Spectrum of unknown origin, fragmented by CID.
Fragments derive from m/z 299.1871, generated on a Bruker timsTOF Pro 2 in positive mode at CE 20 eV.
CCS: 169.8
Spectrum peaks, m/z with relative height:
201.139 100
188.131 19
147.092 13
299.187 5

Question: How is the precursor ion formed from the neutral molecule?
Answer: [M+H]+
Question: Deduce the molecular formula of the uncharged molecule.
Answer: C17H22N4O
Question: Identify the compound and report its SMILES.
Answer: n1nc(CC)oc1CN1CCN(CC2CC2)c2ccccc21
